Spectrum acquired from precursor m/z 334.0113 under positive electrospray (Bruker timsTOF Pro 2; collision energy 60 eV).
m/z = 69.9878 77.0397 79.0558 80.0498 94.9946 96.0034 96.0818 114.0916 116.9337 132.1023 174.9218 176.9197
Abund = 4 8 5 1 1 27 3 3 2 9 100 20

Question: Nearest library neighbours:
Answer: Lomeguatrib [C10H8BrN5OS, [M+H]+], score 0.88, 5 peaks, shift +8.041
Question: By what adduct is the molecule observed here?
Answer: [M+H]+
Question: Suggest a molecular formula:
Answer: C12H16BrNO3S
Question: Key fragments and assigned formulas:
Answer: 174.9218 C5H4BrS+, 132.1023 C6H14NO2+, 96.0034 C5H4S+
Question: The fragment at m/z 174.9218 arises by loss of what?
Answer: C7H13NO3
Question: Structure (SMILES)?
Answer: O=C(Cc1cscc1Br)N1C(CO)CCC1CO
